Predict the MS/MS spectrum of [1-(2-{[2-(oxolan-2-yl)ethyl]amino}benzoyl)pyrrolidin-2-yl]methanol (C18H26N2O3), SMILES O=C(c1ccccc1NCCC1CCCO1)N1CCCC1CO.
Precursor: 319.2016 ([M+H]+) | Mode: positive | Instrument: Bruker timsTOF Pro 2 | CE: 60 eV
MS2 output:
134.060(0.36) "C8H8NO+"
130.065(1.00) "C9H8N+"
116.050(0.29) "C8H6N+"
106.065(0.39) "C7H8N+"
91.055(0.21) "C7H7+"
77.038(0.28) "C6H5+"
71.049(0.96) "C4H7O+"
